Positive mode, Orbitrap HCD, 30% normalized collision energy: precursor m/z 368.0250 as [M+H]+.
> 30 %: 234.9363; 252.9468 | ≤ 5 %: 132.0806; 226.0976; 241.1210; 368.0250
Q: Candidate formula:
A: C14H14IN3O
Q: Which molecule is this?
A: 1-[(4-iodo-1-methyl-1H-pyrazol-3-yl)carbonyl]-2-methylindoline
Q: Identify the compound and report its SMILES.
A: c1ccc2c(c1)N(C(=O)c1nn(C)cc1I)C(C)C2
